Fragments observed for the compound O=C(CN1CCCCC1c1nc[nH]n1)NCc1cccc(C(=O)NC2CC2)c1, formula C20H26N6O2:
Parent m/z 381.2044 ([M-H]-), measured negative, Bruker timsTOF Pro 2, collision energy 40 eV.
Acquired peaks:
81.0314 35 C3H3N3-
94.0399 54 C4H4N3-
107.0479 28
120.0563 26 C6H6N3-
122.0724 36 C6H8N3-
134.0726 94 C7H8N3-
148.0761 30 C9H10NO-
149.0824 89 C7H9N4-
151.0971 30 C7H11N4-
163.0985 999 C8H11N4-
165.1141 142 C8H13N4-
189.1036 74 C11H13N2O-
191.0935 119 C9H11N4O-
231.1135 29 C13H15N2O2-
381.2025 191 C20H25N6O2-
Collision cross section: 197.7
